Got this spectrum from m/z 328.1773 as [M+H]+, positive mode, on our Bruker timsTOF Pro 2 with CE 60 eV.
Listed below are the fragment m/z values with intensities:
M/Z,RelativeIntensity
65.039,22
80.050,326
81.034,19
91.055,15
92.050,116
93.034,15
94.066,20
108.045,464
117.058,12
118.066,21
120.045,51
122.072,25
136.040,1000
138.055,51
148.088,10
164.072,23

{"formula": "C17H21N5O2", "groups": "amide; aniline nitrogen; pyridine; piperazine", "smiles": "CCOc1nc(C)ccc1C(=O)N1CCN(c2cccnn2)CC1"}
